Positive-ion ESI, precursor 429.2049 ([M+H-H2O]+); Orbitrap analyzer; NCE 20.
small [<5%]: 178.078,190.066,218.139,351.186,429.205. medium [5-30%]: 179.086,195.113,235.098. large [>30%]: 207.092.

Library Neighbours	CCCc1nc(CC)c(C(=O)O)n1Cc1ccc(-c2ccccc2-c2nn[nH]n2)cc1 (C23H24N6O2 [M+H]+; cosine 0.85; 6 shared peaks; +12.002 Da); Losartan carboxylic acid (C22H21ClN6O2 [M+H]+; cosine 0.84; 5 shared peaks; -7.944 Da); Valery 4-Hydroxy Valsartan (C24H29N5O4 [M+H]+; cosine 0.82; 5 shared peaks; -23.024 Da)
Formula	C24H26N6O3
Class	Biphenyls and derivatives
Smiles	CCCc1nc(C(C)(C)O)c(C(=O)O)n1Cc1ccc(-c2ccccc2-c2nn[nH]n2)cc1
Name	Olmesartan
